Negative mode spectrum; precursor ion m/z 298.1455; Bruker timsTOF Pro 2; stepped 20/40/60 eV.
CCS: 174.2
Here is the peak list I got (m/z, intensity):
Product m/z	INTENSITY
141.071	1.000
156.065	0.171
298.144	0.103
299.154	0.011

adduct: [M-H]-
candidate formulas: C18H21NO3 (+2.1 ppm), C9H26N5O2PS (-5.7 ppm), C11H26FN3OS2 (+8.8 ppm); 25 CHNOPSFCl formulas within 10 ppm
formula: C18H21NO3
fragments: 156.065 C7H10NO3-; 141.071 C11H9-
groups: amide; alcohol; benzene ring
smiles: O=C(Cc1cccc2ccccc12)NCC1(O)CCOCC1
